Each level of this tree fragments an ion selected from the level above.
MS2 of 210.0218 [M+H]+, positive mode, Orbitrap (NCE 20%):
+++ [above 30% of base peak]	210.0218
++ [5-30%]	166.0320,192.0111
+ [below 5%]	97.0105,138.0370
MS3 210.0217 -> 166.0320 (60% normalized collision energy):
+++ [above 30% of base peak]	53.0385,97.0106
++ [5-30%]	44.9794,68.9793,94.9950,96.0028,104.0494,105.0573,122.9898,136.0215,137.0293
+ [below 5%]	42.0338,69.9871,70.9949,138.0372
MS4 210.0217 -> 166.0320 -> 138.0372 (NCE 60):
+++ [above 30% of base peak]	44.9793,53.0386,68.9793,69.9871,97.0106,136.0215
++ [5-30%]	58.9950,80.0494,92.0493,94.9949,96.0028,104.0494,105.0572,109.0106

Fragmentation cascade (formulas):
C9H8NO3S+ -(CO2)-> C8H8NOS+ -(CO)-> C7H8NS+
FORMULA: C9H7NO3S
SMILES: Cc1nc(-c2cc(C(=O)O)co2)cs1
NAME: 5-(2-methyl-1,3-thiazol-4-yl)furan-3-carboxylic acid
